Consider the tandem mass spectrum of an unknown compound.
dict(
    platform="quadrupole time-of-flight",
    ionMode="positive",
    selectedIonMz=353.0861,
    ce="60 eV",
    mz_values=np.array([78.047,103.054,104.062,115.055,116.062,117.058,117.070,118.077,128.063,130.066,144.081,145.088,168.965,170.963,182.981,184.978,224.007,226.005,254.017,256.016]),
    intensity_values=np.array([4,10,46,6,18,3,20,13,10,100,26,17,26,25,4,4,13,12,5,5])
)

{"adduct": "[M+H]+", "neutral_mass": "352.0786", "formula": "C16H21BrN2O2", "rdbe": "7", "smiles": "O=C(CCN1CCOC(c2cccc(Br)c2)C1)NC1CC1"}
